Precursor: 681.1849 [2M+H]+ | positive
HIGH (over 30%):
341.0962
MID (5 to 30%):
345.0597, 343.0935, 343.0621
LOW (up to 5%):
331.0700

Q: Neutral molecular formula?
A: C18H16N2O3S
Q: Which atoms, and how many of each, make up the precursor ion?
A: C36H33N4O6S2+
Q: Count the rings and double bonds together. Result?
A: 12
Q: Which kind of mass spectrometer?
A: Bruker timsTOF Pro 2
Q: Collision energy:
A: 20 eV
Q: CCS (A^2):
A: 249.6
